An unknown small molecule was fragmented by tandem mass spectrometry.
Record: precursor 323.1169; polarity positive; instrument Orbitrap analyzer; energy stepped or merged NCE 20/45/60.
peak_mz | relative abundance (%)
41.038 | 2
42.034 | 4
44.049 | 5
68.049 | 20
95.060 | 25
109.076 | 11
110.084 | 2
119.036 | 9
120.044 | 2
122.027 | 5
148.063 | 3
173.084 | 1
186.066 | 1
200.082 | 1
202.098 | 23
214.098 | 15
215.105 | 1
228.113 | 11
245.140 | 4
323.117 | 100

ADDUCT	[M+H]+
FORMULA	C14H18N4O3S
SMILES	CS(=O)(=O)NCCn1nc(C2CC2)n(-c2ccccc2)c1=O
